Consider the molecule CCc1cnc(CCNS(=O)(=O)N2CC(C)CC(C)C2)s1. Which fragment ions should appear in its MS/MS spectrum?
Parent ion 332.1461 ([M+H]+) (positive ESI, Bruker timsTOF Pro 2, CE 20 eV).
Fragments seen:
[114.128,429](C7H16N+) [219.026,1000](C7H11N2O2S2+) [221.022,92] [332.146,137](C14H26N3O2S2+)
